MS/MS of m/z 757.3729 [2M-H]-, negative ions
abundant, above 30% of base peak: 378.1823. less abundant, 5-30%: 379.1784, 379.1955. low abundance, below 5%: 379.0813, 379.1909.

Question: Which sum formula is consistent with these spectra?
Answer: C22H25N3O3
Question: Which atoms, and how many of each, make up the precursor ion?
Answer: C44H49N6O6-
Question: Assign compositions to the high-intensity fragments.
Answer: 378.1823 C22H24N3O3-
Question: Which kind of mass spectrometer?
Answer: Bruker timsTOF Pro 2
Question: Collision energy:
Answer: 20 eV
Question: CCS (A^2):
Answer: 281.1
